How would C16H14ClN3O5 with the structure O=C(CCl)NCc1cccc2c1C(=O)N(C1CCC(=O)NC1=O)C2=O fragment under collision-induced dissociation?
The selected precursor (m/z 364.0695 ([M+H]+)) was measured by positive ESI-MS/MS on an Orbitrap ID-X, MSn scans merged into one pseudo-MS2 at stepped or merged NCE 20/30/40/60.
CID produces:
160.039 (100, C9H6NO2+), 162.055 (54, C9H8NO2+), 89.039 (49, C7H5+), 178.050 (41), 253.038 (35, C11H10ClN2O3+), 271.072 (34, C14H11N2O4+), 84.044 (19, C4H6NO+), 291.053 (17, C14H12ClN2O3+)
